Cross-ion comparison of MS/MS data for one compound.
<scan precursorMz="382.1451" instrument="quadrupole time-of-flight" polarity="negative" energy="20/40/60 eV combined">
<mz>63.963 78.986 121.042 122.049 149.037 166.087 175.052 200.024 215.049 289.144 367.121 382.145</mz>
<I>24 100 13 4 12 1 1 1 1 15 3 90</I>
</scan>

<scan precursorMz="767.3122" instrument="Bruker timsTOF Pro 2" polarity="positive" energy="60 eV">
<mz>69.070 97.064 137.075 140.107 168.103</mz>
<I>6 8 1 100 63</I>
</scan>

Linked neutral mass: 383.1524 from 382.1451 as [M-H]-, 383.1525 from 767.3122 as [2M+H]+
Molecular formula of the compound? C17H25N3O5S
Assigned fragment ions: from the [M-H]- precursor, 122.049 C6H6N2O-, 121.042 C6H5N2O-, 78.986 CH3O2S-, 63.963 O2S-
Compound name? 2-(cyclopentylformamido)-N-(4-methanesulfonamido-3-methoxyphenyl)propanamide
2D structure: COc1cc(NC(=O)C(C)NC(=O)C2CCCC2)ccc1NS(C)(=O)=O
